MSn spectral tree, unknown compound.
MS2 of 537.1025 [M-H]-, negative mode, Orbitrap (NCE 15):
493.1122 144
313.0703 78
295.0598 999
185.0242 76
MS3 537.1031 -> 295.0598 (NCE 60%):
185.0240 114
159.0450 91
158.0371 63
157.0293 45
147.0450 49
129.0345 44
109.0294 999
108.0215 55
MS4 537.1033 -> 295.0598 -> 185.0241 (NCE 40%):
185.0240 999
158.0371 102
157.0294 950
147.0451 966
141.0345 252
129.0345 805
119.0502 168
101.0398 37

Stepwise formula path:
C27H21O12- -(C10H10O7)-> C17H11O5- -(C6H6O2)-> C11H5O3-
formula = C27H22O12
class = 2-arylbenzofuran flavonoids
smiles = c1cc(C=CC(=O)OC(Cc2ccc(O)c(O)c2)C(=O)O)c2c(c1O)OC(c1ccc(O)c(O)c1)C2C(=O)O
name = Lithospermic acid
